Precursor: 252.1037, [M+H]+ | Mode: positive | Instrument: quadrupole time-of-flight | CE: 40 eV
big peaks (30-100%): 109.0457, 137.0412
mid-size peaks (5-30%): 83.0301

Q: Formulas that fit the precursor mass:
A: C6H14FN7OS (-0.1 ppm), C13H14FNO3 (+2.6 ppm), C9H13N7S (+4.4 ppm); 16 CHNOPSFCl formulas within 10 ppm
Q: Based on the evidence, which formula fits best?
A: C13H14FNO3
Q: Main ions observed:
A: 137.0412 C8H6FO+, 109.0457 C7H6F+
Q: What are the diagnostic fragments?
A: 109.0457 = fluorobenzyl
Q: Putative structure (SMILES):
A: C1CC(C(=O)O)CN1C(=O)c1ccc(C)c(F)c1
